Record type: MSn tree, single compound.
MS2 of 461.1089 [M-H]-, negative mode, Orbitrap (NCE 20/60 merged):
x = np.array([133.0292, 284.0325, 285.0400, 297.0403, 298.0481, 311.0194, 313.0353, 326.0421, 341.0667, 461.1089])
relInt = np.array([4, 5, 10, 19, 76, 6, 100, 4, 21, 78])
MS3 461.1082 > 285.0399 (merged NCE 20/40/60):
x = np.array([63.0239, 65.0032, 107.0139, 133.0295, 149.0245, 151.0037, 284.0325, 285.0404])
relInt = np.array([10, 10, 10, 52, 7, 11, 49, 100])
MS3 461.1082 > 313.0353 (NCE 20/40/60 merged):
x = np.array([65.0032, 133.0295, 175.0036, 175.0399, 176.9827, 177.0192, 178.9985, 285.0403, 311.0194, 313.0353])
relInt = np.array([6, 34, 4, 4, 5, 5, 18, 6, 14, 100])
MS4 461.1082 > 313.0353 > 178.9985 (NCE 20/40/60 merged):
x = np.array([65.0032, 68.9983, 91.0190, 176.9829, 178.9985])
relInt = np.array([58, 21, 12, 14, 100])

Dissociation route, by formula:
C22H21O11- -(C7H12O5)-> C15H9O6-
C22H21O11- -(C6H12O4)-> C16H9O7-
{"formula": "C22H22O11", "class": "Phenylpropanoids and polyketides / Flavonoids", "np_class": "Shikimates and Phenylpropanoids; Flavonoids; Flavones", "smiles": "COc1cc2oc(-c3ccc(O)c(O)c3)cc(=O)c2c(O)c1C1OC(CO)C(O)C(O)C1O", "name": "Swertiajaponin"}
